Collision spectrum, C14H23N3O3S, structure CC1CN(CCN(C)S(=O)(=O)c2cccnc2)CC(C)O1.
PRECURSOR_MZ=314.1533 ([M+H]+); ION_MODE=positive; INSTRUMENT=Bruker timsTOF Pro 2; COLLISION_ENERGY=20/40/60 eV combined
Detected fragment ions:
strong (>30%): 78.034 314.154
medium (5-30%): 84.081 128.107 141.996 142.123 199.054
weak (<5%): 70.065 96.081 124.112 126.092 256.111
